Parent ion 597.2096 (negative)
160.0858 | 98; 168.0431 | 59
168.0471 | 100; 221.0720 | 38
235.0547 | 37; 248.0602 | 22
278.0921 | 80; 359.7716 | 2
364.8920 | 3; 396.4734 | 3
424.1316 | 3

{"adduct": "[2M-H]-", "neutral_mass": "299.1070", "formula": "C16H14FN3O2", "groups": "amide; phenol; benzene ring; imidazole; aryl fluoride", "smiles": "CN(Cc1nc2ccccc2[nH]1)C(=O)c1ccc(O)cc1F", "instrument": "Bruker timsTOF Pro 2", "collision_energy": "60 eV", "ccs": "268.3"}
